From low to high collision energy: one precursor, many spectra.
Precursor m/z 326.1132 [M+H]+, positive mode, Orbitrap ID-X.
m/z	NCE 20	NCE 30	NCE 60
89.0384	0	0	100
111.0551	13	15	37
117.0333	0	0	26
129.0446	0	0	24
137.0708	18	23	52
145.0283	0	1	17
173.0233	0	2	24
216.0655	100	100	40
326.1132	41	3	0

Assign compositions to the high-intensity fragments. 216.0655 C12H10NO3+, 173.0233 C10H5O3+, 145.0283 C9H5O2+, 137.0708 C7H9N2O+, 117.0333 C8H5O+, 111.0551 C5H7N2O+. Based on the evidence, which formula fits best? C17H15N3O4. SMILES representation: c1(=O)cc(C(=O)NCCn2nc(C)ccc2=O)oc2ccccc12.
